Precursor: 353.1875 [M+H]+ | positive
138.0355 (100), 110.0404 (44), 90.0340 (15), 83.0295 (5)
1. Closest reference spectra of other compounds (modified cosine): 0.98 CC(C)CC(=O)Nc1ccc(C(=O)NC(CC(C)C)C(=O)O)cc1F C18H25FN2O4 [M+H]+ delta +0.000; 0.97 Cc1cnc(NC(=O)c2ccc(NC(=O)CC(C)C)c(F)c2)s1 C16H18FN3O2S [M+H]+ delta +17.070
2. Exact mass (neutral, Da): 352.1798
3. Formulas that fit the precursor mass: C18H25FN2O4 (+1.1 ppm), C16H27F3N2OS (+1.7 ppm), C15H26F2N2O5 (-2.1 ppm), C19H26F2N2S (+5.0 ppm), C11H28N8OS2 (-7.2 ppm); 46 CHNOPSFCl formulas within 10 ppm
4. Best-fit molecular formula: C18H25FN2O4
5. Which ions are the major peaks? 138.0355 C7H5FNO+; 110.0404 C6H5FN+; 90.0340 C6H4N+
6. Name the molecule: (2S,3S)-2-{[3-fluoro-4-(3-methylbutanamido)phenyl]formamido}-3-methylpentanoic acid
7. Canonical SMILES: CCC(C)C(NC(=O)c1ccc(NC(=O)CC(C)C)c(F)c1)C(=O)O
8. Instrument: Bruker timsTOF Pro 2
9. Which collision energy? 60 eV
10. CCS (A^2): 193.4
